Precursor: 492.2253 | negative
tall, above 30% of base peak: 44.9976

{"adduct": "[M+HCOO]-", "candidate_formulas": "C25H29N5O3 (+0.1 ppm), C14H34FN7O6S (-1.0 ppm), C25H37NO2S2 (+1.2 ppm), C20H32F3N5OS (-1.9 ppm), C14H32ClF2N9O3 (-3.1 ppm); 58 CHNOPSFCl formulas within 5 ppm", "formula": "C25H29N5O3", "smiles": "CCC(=O)N1CCc2cc(N3CC(C(=O)N4CCN(c5ccccn5)CC4)CC3=O)ccc21", "name": "1-(1-PROPANOYL-2,3-DIHYDRO-1H-INDOL-5-YL)-4-[4-(PYRIDIN-2-YL)PIPERAZINE-1-CARBONYL]PYRROLIDIN-2-ONE", "instrument": "Orbitrap ID-X", "collision_energy": "NCE 60%"}
